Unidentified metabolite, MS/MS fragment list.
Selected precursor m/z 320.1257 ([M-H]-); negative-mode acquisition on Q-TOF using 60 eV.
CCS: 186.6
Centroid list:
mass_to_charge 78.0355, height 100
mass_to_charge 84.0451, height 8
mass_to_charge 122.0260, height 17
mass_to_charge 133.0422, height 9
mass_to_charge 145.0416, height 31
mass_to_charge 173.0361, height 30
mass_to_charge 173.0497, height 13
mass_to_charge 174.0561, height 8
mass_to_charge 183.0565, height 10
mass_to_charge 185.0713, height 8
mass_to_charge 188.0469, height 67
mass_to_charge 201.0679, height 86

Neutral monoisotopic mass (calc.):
321.1325
Parent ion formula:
C15H18N3O5-
Label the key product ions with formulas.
201.0679 C11H9N2O2-; 188.0469 C9H6N3O2-; 173.0361 C9H5N2O2-; 145.0416 C8H5N2O-; 78.0355 C5H4N-
Suggest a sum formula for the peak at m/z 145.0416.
C8H5N2O-
The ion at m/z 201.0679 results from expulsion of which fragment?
C4H9NO3
Suggest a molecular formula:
C15H19N3O5
Unsaturation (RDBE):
8
What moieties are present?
carboxylic acid; amide; methoxy; pyridine; pyrrolidine
Which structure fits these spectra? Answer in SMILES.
CNC(=O)C1(COC)CCCN1C(=O)c1ccc(C(=O)O)nc1
